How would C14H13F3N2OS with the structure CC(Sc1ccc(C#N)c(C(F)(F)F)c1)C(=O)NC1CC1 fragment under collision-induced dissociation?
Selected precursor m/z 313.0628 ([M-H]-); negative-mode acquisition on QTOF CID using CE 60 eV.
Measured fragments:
- MAJOR [over 30%]: 201.9928 [C8H3F3NS-]
- MODERATE [5 to 30%]: 170.0245, 181.9881 [C8H2F2NS-], 194.9951 [C9H3F2NS-], 215.0004
